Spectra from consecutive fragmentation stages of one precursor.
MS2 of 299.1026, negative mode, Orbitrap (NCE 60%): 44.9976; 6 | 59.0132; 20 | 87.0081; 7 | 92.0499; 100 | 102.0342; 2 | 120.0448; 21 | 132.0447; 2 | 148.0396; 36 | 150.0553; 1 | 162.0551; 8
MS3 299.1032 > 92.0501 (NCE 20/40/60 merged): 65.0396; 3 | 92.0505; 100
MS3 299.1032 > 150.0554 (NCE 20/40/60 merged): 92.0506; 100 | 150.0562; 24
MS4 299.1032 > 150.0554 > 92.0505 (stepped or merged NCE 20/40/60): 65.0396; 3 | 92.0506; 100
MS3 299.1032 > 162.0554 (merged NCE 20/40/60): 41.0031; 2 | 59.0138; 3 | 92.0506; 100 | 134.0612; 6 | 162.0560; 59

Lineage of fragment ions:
C16H15N2O4- -(C10H9NO4)-> C6H6N-
C16H15N2O4- -(C8H7NO2)-> C8H8NO2- -(C2H2O2)-> C6H6N-
C16H15N2O4- -(C7H7NO2)-> C9H8NO2-
Adduct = [M-H]-
Formula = C16H16N2O4
Class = Benzenoids / Benzene and substituted derivatives
Smiles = O=C(Nc1ccccc1)C(O)C(O)C(=O)Nc1ccccc1
